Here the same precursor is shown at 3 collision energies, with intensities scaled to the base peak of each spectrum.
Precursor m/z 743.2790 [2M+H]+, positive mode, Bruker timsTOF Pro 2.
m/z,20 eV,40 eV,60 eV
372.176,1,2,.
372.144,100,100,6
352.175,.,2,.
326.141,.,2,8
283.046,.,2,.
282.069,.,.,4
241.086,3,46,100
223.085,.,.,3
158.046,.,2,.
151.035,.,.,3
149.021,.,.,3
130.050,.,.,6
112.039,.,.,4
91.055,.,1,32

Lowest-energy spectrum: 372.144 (C20H22NO6+) on top. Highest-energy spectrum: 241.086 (C15H13O3+) on top.
Question: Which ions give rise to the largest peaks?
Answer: 372.144 C20H22NO6+; 241.086 C15H13O3+; 91.055 C7H7+
Question: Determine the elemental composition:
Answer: C20H21NO6
Question: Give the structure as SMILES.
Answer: COc1cc(C(=O)N2CCOC(C(=O)O)C2)ccc1OCc1ccccc1
